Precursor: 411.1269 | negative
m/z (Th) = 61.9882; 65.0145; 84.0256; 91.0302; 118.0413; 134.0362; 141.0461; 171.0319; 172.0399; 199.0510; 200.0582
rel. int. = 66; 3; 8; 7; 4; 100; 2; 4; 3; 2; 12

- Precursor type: [M+Cl]-
- Formulas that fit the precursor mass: C16H18F2N8O (+0.9 ppm), C13H25ClN8OS (+3.8 ppm), C15H22F2N4O5 (+4.4 ppm); 48 CHNOPSFCl formulas within 5 ppm
- Give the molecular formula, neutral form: C16H18F2N8O
- Connectivity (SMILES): C1CCCc2nnc(Cn3cc(NC(=O)c4ccnn4CC(F)F)cn3)n21
- MS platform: Orbitrap ID-X
- Which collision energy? NCE 60%
